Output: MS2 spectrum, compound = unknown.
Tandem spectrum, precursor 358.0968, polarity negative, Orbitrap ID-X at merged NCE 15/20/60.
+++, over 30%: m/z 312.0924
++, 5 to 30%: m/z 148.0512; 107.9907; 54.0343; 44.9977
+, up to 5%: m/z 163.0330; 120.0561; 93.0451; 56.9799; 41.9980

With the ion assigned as [M+HCOO]-, the free molecule has mass 358.0968 - 44.9982 = 313.0986.
5 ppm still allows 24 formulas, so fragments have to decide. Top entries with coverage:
C13H17FN3O3P -1.8 ppm, 89%
C14H17ClFN3O2 -2.3 ppm, 89%
C15H15N5OS -3.6 ppm, 100%
Fragment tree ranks C15H15N5OS first (-3.6 ppm, RDBE 11).
Going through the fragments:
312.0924 C15H14N5OS-, loss of formic acid from the adduct (CH2O2)
148.0512 C7H6N3O-, loss of C9H10N2O2S
Assign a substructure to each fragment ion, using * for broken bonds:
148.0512 *C(=O)NCc1cc(C)ncn1
Record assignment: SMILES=c1csc(-c2cc(C(=O)NCc3cc(C)ncn3)n(C)n2)c1; formula=C15H15N5OS
